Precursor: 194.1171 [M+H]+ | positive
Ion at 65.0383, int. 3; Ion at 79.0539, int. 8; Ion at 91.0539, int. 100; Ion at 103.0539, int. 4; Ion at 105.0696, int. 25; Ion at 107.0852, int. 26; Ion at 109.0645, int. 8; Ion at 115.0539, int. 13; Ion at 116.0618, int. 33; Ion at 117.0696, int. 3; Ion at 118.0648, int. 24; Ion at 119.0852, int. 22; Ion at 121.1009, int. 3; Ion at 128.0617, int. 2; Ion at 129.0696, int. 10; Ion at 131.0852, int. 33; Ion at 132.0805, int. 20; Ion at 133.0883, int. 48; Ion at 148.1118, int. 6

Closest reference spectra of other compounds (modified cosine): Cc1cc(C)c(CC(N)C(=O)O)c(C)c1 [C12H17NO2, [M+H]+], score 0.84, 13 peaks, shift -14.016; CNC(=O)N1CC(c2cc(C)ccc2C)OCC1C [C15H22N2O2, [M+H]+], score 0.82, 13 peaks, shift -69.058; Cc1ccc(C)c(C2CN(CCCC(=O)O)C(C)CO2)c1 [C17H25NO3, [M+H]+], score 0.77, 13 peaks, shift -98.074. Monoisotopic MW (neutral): 193.1103. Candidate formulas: C6H16ClN5 (+2.1 ppm), C11H15NO2 (-2.4 ppm). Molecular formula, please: C11H15NO2. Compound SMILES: Cc1ccc(CC(N)C(=O)O)cc1C. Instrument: Orbitrap ID-X. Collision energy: NCE 60%.
